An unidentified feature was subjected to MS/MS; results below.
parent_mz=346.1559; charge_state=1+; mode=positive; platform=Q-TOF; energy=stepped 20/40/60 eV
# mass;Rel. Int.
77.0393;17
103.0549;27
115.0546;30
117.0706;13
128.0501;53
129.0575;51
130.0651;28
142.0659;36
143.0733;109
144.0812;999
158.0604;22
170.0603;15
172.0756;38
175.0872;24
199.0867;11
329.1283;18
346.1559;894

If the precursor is [M+H]+, then M = 346.1559 - 1.0073 = 345.1486 Da.
We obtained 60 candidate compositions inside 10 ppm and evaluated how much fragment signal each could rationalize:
C21H19N3O2 +2.6 ppm, 100%
C11H17F2N9O2 +3.8 ppm, 100%
C16H20ClN7 +5.1 ppm, 100%
Fragment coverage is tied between C21H19N3O2 and C16H20ClN7; the assignment is C21H19N3O2 (+2.6 ppm, RDBE 14).
Main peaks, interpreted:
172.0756 C11H10NO+, loss of C10H10N2O
144.0812 C10H10N+, loss of C11H10N2O2
143.0733 C10H9N+, loss of C11H11N2O2
129.0575 C9H7N+, loss of C12H13N2O2
128.0501 C9H6N+, loss of C12H14N2O2
Explained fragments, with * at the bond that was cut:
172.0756 *C(=O)c1cc(C)nc2ccccc12
144.0812 *c1cc(C)nc2ccccc12
143.0733 *c1cc(C)nc2ccccc12
128.0501 *c1cc(*)c2ccccc2n1
Annotation: Cc1cc(C(=O)N2CCc3c(cccc3C(N)=O)C2)c2ccccc2n1, C21H19N3O2
